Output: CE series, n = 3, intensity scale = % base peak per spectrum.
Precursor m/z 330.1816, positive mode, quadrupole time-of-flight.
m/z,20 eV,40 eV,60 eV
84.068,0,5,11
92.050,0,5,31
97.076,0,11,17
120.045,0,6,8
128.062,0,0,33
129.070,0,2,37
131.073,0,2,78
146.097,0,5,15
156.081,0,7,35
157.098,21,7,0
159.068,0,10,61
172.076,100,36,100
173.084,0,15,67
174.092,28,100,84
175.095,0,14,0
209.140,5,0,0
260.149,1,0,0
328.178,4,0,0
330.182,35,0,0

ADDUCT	[M+H]+
FRAGMENTS	174.092 C11H12NO+, 173.084 C11H11NO+, 172.076 C11H10NO+, 159.068 C10H9NO+, 157.098 C7H13N2O2+, 156.081 C11H10N+, 146.097 C10H12N+, 131.073 C9H9N+
FORMULA	C18H23N3O3
SMILES	COCC(=O)N1CCN(Cc2ccc(O)c3nc(C)ccc23)CC1
